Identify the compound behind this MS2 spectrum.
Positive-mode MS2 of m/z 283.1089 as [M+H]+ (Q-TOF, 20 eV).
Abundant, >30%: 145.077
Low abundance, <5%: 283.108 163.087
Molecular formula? C16H14N2O3. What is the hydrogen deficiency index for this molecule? 11. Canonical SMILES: Cc1cccn2cc(COC(=O)c3ccc(O)cc3)nc12. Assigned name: {8-methylimidazo[1,2-a]pyridin-2-yl}methyl 4-hydroxybenzoate.
